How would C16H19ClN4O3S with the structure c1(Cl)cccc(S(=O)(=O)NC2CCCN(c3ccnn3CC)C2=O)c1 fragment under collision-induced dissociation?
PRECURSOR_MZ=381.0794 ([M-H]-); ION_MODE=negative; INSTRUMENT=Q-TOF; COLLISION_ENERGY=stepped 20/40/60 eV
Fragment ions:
82.0415 7 C3H4N3-
111.0012 15 C6H4Cl-
126.0115 3
174.9627 56 C6H4ClO2S-
189.9736 29 C6H5ClNO2S-
353.0861 11 C15H18ClN4O2S-
381.0796 100 C16H18ClN4O3S-
